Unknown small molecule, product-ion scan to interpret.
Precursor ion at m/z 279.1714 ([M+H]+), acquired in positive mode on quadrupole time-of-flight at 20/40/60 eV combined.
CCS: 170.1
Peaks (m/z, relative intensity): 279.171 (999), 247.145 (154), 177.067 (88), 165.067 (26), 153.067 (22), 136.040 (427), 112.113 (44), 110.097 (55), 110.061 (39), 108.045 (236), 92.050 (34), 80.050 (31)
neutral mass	278.1630
precursor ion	C15H23N2O3+
fragments	247.145 C14H19N2O2+, 177.067 C9H9N2O2+, 136.040 C7H6NO2+, 110.097 C7H12N+, 108.045 C6H6NO+
neutral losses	CH4O (methanol) to 247.145
formula	C15H22N2O3
rdbe	6
groups	amide, methoxy, pyridine
smiles	O=C(c1cc(C)nc(O)c1)N1CCCC(COC)CC1
